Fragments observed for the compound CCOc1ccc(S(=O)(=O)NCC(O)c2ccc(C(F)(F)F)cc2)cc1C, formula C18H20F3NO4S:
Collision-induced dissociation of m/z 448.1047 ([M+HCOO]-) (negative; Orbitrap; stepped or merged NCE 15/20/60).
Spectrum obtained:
155.0306 100
402.0990 96
175.0368 26
214.0535 19
199.0426 14
185.0144 13
145.0263 7
121.0527 6
170.0036 4
256.0641 3
198.0222 3
122.0367 3
